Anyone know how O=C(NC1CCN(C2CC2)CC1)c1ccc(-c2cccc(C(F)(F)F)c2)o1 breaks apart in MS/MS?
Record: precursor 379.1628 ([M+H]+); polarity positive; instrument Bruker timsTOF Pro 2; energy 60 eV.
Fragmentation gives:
    67.0540 = 4 (C5H7+)
    68.0493 = 5 (C4H6N+)
    70.0651 = 15 (C4H8N+)
    79.0543 = 6 (C6H7+)
    81.0700 = 4 (C6H9+)
    82.0652 = 12 (C5H8N+)
    84.0806 = 12 (C5H10N+)
    94.0653 = 5 (C6H8N+)
    96.0810 = 24 (C6H10N+)
    109.0884 = 5 (C7H11N+)
    122.0965 = 9 (C8H12N+)
    124.1123 = 45 (C8H14N+)
    183.0421 = 100 (C10H6F3+)
    239.0317 = 51 (C12H6F3O2+)
